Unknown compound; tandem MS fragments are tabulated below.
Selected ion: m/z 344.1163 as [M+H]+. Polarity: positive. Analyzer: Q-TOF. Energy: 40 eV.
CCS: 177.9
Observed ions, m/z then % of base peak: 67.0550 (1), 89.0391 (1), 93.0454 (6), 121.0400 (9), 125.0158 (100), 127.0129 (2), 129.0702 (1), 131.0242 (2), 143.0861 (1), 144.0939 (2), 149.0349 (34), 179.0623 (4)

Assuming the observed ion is [M+H]+, M is 344.1163 - 1.0073 = 343.1090 Da.
Taking C18H18ClN3O2 from the 67 candidates at 10 ppm (+0.8 ppm error, RDBE 11).
Working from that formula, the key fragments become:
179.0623 C11H12Cl+, loss of C7H7N3O2
149.0349 C7H5N2O2+, loss of C11H14ClN
125.0158 C7H6Cl+, loss of C11H13N3O2; chlorobenzyl
121.0400 C6H5N2O+, loss of C12H14ClNO
93.0454 C5H5N2+, loss of C13H14ClNO2
The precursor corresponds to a C18H18ClN3O2 species with structure c1(C2(CNC(=O)c3cccnc3C(N)=O)CCC2)ccc(Cl)cc1.
